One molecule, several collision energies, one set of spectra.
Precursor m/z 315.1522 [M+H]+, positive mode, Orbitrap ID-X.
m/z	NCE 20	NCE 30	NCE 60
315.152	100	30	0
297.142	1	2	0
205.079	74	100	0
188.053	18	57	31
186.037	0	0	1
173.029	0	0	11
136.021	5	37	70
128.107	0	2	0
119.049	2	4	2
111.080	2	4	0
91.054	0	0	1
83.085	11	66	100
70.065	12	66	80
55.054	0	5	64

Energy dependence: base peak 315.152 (C18H23N2OS+) at low CE -> 83.085 (C6H11+) at high CE.
Peak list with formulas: 205.079 C11H13N2S+, 188.053 C11H10NS+, 173.029 C10H7NS+, 136.021 C7H6NS+, 83.085 C6H11+, 70.065 C4H8N+, 55.054 C4H7+
Assigned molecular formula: C18H22N2OS
Candidate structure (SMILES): O=C(C1CCCCC1)N1CCCC1c1nc2ccccc2s1
